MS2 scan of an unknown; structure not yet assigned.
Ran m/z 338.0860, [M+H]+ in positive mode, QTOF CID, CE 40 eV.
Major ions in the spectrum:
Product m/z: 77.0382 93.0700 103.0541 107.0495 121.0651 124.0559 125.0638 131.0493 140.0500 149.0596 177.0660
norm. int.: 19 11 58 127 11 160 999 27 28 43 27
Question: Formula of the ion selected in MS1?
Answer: C16H17FNO4S+
Question: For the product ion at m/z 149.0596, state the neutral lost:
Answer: C7H8FNO2S
Question: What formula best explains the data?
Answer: C16H16FNO4S
Question: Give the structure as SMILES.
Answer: O=C(O)CCc1ccc(S(=O)(=O)Nc2cc(C)ccc2F)cc1
